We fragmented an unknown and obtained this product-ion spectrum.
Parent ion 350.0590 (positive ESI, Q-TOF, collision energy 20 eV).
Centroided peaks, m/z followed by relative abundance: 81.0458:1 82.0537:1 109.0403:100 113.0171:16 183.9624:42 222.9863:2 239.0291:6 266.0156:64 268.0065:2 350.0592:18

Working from [M+H]+: M = 350.0590 - 1.0073 = 349.0517 Da.
Taking C13H12ClN7OS from the 110 candidates at 10 ppm (+1.3 ppm error, RDBE 11).
Observed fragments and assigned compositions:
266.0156 C11H9ClN3OS+, loss of C2H4N4
183.9624 C7H3ClNOS+, loss of C6H10N6
109.0403 C5H5N2O+, loss of C8H8ClN5S
Substructures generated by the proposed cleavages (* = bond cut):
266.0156 *Sc1ccc(Cl)cc1NC(=O)c1ccnn1C
183.9624 *Sc1ccc(Cl)cc1NC(*)=O
109.0403 *C(=O)c1ccnn1C
Formula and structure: C13H12ClN7OS; Cn1nccc1C(=O)Nc1cc(Cl)ccc1Sc1nnnn1C
